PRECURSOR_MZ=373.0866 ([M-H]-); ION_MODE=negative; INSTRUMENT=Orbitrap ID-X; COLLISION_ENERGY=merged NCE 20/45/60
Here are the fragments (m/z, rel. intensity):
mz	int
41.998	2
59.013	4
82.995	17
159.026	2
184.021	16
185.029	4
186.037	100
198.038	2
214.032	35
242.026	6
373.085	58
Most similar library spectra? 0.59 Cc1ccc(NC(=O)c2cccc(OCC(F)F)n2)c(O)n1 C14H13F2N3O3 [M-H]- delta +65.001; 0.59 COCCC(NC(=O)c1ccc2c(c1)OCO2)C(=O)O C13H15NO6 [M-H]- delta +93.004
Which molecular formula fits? C18H18N2O5S
Molecular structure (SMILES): C1(c2ccccn2)C(C(=O)c2cccs2)=C(O)C(=O)N1CCOCCO
